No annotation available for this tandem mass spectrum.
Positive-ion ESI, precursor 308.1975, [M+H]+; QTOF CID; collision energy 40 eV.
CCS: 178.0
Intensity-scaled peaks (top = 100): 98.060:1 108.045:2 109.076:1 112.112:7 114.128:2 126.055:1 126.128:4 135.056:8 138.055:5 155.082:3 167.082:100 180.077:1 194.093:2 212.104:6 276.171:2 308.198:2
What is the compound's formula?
C16H25N3O3
Structure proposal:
COC(=O)c1c(C)nn(CC(=O)N2C(C)CCCC2C)c1C
Any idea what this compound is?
methyl 1-[2-(2,6-dimethylpiperidin-1-yl)-2-oxoethyl]-3,5-dimethyl-1H-pyrazole-4-carboxylate
